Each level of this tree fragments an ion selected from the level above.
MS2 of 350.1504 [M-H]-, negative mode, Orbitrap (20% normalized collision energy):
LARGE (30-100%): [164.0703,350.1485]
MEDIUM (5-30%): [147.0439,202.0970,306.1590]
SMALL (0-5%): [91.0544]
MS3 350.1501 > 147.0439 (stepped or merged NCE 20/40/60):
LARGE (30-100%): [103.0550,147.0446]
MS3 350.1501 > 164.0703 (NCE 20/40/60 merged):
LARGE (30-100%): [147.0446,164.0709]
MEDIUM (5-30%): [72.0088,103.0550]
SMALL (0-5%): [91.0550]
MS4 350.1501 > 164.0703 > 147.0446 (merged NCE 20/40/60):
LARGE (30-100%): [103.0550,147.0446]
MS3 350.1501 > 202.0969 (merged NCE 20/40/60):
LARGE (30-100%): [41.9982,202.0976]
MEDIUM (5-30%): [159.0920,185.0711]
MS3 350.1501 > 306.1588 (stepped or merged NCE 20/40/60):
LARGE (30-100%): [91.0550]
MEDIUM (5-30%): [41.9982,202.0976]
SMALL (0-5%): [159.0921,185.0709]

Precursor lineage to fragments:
C20H20N3O3- -(CO2)-> C19H20N3O-
FORMULA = C20H21N3O3
SMILES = Cn1cnc2cc(CCC(=O)NC(Cc3ccccc3)C(=O)O)ccc21
